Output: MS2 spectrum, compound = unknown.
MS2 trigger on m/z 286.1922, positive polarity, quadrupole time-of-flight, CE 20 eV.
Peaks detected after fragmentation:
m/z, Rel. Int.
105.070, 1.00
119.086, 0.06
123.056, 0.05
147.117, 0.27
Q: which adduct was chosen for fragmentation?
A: [M+H]+
Q: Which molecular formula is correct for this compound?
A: C17H23N3O
Q: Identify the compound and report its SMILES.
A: Cc1cc(C(=O)NCc2ccccc2CC(C)C)nn1C
